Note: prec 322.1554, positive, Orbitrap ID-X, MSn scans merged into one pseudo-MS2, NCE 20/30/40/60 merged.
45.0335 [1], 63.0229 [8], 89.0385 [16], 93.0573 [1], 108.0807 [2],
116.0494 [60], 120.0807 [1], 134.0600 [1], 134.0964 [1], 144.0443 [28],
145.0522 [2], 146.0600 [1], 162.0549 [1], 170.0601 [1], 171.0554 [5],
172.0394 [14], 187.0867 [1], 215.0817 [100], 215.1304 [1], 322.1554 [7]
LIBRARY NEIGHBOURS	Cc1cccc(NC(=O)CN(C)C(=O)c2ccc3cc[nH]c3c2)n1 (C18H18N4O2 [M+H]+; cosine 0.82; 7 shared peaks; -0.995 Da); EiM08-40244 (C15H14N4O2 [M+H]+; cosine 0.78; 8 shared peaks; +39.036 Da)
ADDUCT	[M+H]+
FORMULA	C19H19N3O2
FRAGMENTS	215.0817 C12H11N2O2+, 172.0394 C10H6NO2+, 171.0554 C10H7N2O+, 144.0443 C9H6NO+, 116.0494 C8H6N+, 89.0385 C7H5+
SMILES	CN(CCNC(=O)c1cc(=O)[nH]c2ccccc12)c1ccccc1
